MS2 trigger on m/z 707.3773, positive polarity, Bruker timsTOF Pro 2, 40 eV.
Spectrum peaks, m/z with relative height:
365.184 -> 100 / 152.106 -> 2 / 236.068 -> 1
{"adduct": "[2M+Na]+", "formula": "C20H26N2O3", "groups": "methoxy, urea, benzene ring, piperidine", "smiles": "O(C)c1ccc2ccccc2c1CNC(=O)N1CCC(OC)CC1C"}
